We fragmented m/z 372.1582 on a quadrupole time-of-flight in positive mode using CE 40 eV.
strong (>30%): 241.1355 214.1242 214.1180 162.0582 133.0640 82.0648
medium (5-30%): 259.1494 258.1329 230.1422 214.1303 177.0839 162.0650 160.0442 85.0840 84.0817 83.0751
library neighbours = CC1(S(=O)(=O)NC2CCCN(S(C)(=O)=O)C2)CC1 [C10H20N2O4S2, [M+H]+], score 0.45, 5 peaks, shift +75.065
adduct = [M+NH4]+
formula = C16H22N2O5S
precursor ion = C16H26N3O5S+
groups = carboxylic acid; amide; sulfonamide; benzene ring; piperidine
smiles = C1CCC(C(=O)NCCc2cccc(C(=O)O)c2)N(S(C)(=O)=O)C1
name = 3-{2-[(1-methanesulfonylpiperidin-2-yl)formamido]ethyl}benzoic acid
